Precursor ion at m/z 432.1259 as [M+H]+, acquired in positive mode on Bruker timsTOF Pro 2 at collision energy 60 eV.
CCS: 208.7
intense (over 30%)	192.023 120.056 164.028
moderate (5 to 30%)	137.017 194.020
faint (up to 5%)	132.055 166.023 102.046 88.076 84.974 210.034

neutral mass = 431.1183
formula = C20H22ClN5O2S
precursor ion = C20H23ClN5O2S+
smiles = Cn1cc(-c2nc(C(=O)NCC(c3cccc(Cl)c3)N3CCOCC3)cs2)cn1
name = N-[2-(3-chlorophenyl)-2-(morpholin-4-yl)ethyl]-2-(1-methyl-1H-pyrazol-4-yl)-1,3-thiazole-4-carboxamide
